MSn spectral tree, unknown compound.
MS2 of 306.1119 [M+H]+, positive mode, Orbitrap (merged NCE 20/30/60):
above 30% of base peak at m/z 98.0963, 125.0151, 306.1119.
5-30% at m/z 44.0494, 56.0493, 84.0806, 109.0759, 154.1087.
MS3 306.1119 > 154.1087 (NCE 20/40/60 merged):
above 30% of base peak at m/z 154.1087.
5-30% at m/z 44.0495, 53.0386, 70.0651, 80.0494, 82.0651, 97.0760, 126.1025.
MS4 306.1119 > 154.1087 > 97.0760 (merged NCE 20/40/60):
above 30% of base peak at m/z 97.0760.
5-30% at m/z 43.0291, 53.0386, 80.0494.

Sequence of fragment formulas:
C14H17ClN5O+ -(C8H5ClO)-> C6H12N5+ -(CH3N3)-> C5H9N2+
State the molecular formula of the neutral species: C14H16ClN5O. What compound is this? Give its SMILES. O=C(Cc1cccc(Cl)c1)N1CCCC(c2nn[nH]n2)C1.
